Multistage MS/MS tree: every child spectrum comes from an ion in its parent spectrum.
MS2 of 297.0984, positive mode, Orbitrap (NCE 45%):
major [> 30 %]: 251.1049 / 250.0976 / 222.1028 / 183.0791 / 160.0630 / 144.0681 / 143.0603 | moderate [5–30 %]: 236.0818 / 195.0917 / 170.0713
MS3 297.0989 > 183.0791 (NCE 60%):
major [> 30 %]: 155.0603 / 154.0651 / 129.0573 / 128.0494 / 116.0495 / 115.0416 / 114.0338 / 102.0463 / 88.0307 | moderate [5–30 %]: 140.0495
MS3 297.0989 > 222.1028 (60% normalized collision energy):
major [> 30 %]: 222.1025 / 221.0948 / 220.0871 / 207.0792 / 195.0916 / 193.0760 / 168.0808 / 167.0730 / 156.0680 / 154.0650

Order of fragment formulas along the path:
C15H13N4O3+ -(CHNO3)-> C14H12N3+
adduct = [M+H]+
formula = C15H12N4O3
smiles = Cc1cc([N+](=O)[O-])cnc1Oc1ccc(-n2cccn2)cc1
